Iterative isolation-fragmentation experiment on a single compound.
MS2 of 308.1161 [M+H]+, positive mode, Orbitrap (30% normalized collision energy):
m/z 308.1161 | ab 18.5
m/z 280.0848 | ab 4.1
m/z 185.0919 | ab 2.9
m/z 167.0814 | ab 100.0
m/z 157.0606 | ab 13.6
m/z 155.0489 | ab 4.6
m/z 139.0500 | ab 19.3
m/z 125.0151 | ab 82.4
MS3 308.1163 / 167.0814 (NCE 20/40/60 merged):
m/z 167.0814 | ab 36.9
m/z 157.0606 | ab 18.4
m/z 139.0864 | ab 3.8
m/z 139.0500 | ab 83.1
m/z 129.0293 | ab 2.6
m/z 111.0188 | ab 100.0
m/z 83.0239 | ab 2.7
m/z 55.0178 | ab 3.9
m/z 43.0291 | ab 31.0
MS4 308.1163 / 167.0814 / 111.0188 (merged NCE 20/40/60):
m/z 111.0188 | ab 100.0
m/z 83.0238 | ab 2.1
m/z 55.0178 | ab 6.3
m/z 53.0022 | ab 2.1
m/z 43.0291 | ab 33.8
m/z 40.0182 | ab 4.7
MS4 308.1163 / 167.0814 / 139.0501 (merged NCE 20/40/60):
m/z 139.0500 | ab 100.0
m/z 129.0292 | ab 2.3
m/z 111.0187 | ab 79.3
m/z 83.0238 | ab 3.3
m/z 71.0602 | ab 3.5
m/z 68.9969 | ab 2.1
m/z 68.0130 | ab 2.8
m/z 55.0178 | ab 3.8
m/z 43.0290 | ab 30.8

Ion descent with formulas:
C15H19ClN3O2+, minus C7H8ClN gives C8H11N2O2+, minus C4H8 gives C4H3N2O2+
C15H19ClN3O2+, minus C7H8ClN gives C8H11N2O2+, minus C2H4 gives C6H7N2O2+
{"formula": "C15H18ClN3O2", "smiles": "CCOc1nn(CC)cc1C(=O)NCc1ccc(Cl)cc1"}
